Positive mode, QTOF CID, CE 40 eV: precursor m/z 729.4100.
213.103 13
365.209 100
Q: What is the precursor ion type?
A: [2M+H]+
Q: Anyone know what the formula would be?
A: C20H24N6O
Q: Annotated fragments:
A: 365.209 C20H25N6O+; 213.103 C13H13N2O+
Q: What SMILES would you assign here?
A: CCc1c(C(=O)NCc2nnc3n2CCCC3)cnn1Cc1ccccc1
